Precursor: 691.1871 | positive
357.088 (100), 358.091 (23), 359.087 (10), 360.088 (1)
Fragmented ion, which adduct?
[2M+Na]+
Formula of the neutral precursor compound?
C16H18N2O4S
Write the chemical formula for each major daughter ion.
357.088 C16H18N2NaO4S+
Instrument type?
Bruker timsTOF Pro 2
Collision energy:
20/40/60 eV combined
CCS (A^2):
244.1
